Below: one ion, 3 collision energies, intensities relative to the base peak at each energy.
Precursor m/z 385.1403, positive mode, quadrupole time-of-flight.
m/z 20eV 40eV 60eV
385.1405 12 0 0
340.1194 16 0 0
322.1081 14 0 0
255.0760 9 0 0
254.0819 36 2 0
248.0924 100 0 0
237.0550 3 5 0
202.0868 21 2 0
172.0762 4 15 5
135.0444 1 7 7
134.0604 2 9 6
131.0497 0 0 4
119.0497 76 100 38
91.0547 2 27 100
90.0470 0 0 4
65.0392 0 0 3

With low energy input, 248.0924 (C13H14NO4+) is the prominent product ion; with high energy input, 91.0547 (C7H7+) is.
1. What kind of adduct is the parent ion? [M+H]+
2. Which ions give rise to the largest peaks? 340.1194 C19H18NO5+, 322.1081 C19H16NO4+, 254.0819 C15H12NO3+, 248.0924 C13H14NO4+, 202.0868 C12H12NO2+, 172.0762 C11H10NO+, 119.0497 C8H7O+, 91.0547 C7H7+
3. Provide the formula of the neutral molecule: C20H20N2O6
4. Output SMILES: NC(=O)c1ccccc1OCc1cccc(C(=O)N2CCOCC2C(=O)O)c1
